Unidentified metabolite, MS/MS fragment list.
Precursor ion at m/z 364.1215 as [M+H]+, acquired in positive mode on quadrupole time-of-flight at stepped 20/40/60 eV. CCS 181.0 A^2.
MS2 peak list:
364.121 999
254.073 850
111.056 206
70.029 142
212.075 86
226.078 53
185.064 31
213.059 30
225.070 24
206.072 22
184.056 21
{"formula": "C19H14FN5O2", "smiles": "COc1cc(C(=O)Nc2nc3ccccc3n2-c2ccccc2F)ncn1", "name": "N-[1-(2-fluorophenyl)-1H-1,3-benzodiazol-2-yl]-6-methoxypyrimidine-4-carboxamide"}
